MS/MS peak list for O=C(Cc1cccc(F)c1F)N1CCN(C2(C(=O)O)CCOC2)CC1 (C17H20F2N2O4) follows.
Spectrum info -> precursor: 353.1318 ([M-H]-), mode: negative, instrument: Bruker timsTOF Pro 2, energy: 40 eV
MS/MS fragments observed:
M/Z,Rel. Int.,Ion
123.0929,27,C7H11N2-
125.1079,187,C7H13N2-
127.0362,903,C7H5F2-
153.0161,895,C8H3F2O-
199.1092,1000,C9H15N2O3-
CCS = 179.3
